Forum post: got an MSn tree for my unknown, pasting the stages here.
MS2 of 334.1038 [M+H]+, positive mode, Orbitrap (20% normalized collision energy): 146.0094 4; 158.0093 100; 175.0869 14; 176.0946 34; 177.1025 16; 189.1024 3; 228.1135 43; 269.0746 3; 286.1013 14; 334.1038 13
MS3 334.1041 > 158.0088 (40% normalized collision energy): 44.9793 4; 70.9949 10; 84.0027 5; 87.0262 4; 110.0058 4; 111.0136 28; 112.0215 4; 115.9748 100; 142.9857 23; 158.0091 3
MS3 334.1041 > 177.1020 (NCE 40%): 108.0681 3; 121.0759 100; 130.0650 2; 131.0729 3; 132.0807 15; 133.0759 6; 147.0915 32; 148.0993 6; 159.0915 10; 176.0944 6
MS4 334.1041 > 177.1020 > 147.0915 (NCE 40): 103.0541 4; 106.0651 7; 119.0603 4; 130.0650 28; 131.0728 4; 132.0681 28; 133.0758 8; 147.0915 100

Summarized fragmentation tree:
C16H20N3OS2+ -(C10H12N2O)-> C6H8NS2+
C16H20N3OS2+ -(C6H7NS2)-> C10H13N2O+ -(CH2O)-> C9H11N2+
1. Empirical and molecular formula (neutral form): C16H19N3OS2
2. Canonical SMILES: CSCc1cnc(CNc2ccc3c(c2)CCCC(=O)N3)s1
